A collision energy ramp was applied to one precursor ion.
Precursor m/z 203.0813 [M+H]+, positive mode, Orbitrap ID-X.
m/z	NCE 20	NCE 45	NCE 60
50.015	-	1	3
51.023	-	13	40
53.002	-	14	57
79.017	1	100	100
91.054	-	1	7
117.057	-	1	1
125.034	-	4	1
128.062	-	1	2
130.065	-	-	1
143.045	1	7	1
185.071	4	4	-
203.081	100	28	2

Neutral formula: C11H10N2O2. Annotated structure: O=C(O)c1cc(Cc2ccccc2)[nH]n1. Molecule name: 5-benzyl-1H-pyrazole-3-carboxylic Acid.
